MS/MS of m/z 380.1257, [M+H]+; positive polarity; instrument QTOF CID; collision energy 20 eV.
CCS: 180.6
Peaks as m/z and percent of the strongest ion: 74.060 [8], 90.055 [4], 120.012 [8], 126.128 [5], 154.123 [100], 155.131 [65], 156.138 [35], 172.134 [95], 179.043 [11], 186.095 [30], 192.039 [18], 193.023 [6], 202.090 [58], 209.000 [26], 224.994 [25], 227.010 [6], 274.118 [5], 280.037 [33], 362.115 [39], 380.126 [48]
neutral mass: 379.1177
precursor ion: C15H21F3N3O3S+
fragments: 362.115 C15H19F3N3O2S+, 202.090 C9H16NO2S+, 156.138 C9H18NO+, 155.131 C9H17NO+, 154.123 C9H16NO+
neutral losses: H2O (water) to 362.115
formula: C15H20F3N3O3S
rdbe: 6
groups: amide, phenol, pyrimidine, trifluoromethyl
smiles: CC(C(=O)NC1CCCCC1)S(=O)Cc1nc(O)cc(C(F)(F)F)n1
